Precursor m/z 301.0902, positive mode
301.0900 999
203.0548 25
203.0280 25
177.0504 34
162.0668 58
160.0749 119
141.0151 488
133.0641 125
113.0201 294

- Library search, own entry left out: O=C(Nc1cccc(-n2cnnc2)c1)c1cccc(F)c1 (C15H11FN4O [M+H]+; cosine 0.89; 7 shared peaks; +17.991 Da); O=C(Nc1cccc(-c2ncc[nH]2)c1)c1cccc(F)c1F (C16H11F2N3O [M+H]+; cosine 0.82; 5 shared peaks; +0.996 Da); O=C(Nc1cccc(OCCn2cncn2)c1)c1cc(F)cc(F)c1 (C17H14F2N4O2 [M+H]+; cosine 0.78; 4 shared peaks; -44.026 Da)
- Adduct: [M+H]+
- Formulas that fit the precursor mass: C10H22ClN2O2PS (+0.4 ppm), C15H10F2N4O (+2.2 ppm), C14H15ClF2N2O (-3.9 ppm), C9H20N2O5S2 (+5.2 ppm), C16H19Cl2F (-6.2 ppm); 49 CHNOPSFCl formulas within 10 ppm
- What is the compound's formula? C15H10F2N4O
- Interpret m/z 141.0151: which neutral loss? C8H8N4
- SMILES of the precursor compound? O=C(Nc1cccc(-n2cnnc2)c1)c1cc(F)cc(F)c1
- Which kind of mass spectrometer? Bruker timsTOF Pro 2
- Which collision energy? stepped 20/40/60 eV
- Collision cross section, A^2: 175.9
